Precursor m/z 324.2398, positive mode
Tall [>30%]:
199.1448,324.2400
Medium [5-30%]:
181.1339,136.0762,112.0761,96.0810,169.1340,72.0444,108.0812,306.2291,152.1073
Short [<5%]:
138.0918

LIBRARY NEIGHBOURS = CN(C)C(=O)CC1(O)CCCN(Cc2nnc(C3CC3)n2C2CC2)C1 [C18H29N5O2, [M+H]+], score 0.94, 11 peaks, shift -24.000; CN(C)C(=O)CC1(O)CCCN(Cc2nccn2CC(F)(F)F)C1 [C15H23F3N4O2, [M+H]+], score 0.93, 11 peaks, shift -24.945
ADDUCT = [M+H]+
CANDIDATE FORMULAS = C16H29N5O2 (+1.2 ppm), C14H34N3O3P (-3.9 ppm), C15H34ClN3O2 (-4.4 ppm), C15H33NO6 (+5.4 ppm), C13H33N5O2S (-9.2 ppm); 10 CHNOPSFCl formulas within 10 ppm
FORMULA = C16H29N5O2
FRAGMENTS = 199.1448 C10H19N2O2+, 181.1339 C10H17N2O+, 136.0762 C8H10NO+
GROUPS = amide; alcohol; tertiary amine; piperidine
SMILES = CCCn1c(C)nnc1CN1CCCC(O)(CC(=O)N(C)C)C1
NAME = 2-{3-hydroxy-1-[(5-methyl-4-propyl-4H-1,2,4-triazol-3-yl)methyl]piperidin-3-yl}-N,N-dimethylacetamide
INSTRUMENT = Bruker timsTOF Pro 2
COLLISION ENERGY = 20/40/60 eV combined
CCS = 179.3
